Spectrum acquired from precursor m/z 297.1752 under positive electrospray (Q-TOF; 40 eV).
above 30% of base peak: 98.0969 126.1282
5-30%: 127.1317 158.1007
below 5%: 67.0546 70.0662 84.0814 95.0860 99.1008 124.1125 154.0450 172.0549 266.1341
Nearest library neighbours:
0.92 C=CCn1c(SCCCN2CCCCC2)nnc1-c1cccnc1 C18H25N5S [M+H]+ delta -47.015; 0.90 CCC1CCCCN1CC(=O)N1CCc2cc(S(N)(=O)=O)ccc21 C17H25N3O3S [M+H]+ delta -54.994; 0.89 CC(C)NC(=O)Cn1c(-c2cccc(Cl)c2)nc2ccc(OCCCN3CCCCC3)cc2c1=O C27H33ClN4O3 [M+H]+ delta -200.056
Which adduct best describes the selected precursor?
[M+H]+
Formulas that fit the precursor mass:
C11H25FN4O2S (-1.0 ppm), C12H29N2O2PS (-2.7 ppm), C14H24N4OS (+2.8 ppm); 18 CHNOPSFCl formulas within 10 ppm
MolecularFormula:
C14H24N4OS
Formula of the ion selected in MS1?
C14H25N4OS+
Elucidated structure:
n1nc(SCCC2CCCCN2C)n(C2CC2)c1CO
Identity:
(4-cyclopropyl-5-{[2-(1-methylpiperidin-2-yl)ethyl]sulfanyl}-4H-1,2,4-triazol-3-yl)methanol
